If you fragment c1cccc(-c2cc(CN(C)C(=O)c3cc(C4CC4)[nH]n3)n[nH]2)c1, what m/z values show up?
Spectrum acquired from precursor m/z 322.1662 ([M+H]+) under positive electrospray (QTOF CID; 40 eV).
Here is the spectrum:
STRONG (above 30% of base peak):
157.077 [C10H9N2+],135.056 [C7H7N2O+],128.063
MEDIUM (5-30%):
129.070,127.055,166.098 [C8H12N3O+]
WEAK (below 5%):
77.039 [C6H5+],291.125 [C17H15N4O+]
Ion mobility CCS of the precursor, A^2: 183.9
